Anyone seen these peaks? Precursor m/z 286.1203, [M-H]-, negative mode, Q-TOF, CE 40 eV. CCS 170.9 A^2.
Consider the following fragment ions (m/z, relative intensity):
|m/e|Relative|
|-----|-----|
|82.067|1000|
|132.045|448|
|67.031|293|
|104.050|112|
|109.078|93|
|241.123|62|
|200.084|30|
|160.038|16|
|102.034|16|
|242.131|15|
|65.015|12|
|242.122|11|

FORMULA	C15H17N3O3
SMILES	CCCn1nccc1C(=O)Nc1ccc(CC(=O)O)cc1
NAME	2-[4-(1-propyl-1H-pyrazole-5-amido)phenyl]acetic acid
